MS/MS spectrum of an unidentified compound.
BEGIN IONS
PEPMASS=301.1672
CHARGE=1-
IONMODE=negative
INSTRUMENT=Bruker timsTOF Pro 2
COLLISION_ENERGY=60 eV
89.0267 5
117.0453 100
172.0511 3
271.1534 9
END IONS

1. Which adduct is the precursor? [M-H]-
2. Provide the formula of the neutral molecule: C16H22N4O2
3. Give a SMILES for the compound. NC1CCCCC1CNC(=O)c1cccc2[nH]c(CO)nc12
4. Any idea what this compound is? N-[(2-aminocyclohexyl)methyl]-2-(hydroxymethyl)-1H-1,3-benzodiazole-4-carboxamide
